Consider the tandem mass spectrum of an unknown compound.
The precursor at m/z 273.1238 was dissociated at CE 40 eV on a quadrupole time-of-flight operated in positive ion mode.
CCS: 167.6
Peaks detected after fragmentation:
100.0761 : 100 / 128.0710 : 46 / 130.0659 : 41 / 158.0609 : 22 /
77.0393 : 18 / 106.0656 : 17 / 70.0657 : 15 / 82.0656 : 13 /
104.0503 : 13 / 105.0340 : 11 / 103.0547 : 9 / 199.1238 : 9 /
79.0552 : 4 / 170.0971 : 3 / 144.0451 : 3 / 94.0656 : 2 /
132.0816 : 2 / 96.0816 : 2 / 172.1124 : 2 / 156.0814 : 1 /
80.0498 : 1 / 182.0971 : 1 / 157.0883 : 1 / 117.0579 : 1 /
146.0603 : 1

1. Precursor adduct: [M+H]+
2. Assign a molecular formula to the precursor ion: C15H17N2O3+
3. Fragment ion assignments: 130.0659 C9H8N+, 128.0710 C6H10NO2+, 100.0761 C5H10NO+
4. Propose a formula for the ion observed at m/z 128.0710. C6H10NO2+
5. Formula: C15H16N2O3
6. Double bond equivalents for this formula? 9
7. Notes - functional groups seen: carboxylic acid, tertiary amine, benzene ring, pyrrolidine
8. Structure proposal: C(c1cc(-c2ccccc2)no1)N1CCCC1C(=O)O
